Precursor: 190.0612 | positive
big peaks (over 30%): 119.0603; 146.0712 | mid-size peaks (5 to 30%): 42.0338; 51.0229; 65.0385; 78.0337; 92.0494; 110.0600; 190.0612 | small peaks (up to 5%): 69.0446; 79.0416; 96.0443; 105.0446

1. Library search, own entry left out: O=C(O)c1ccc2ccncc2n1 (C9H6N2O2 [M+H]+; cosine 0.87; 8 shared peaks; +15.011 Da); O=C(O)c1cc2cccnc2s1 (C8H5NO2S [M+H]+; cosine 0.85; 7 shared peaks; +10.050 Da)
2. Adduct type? [M+H]+
3. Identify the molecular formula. C9H7N3O2
4. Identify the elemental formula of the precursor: C9H8N3O2+
5. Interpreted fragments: 146.0712 C8H8N3+, 96.0443 C5H6NO+, 78.0337 C5H4N+, 69.0446 C3H5N2+
6. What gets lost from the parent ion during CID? CO2 (carbon dioxide) to 146.0712
7. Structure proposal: O=C(O)c1ccc(-n2ccnc2)cn1
8. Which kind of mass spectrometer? Orbitrap ID-X, MSn scans merged into one pseudo-MS2
9. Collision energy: NCE 20/30/40/60 merged
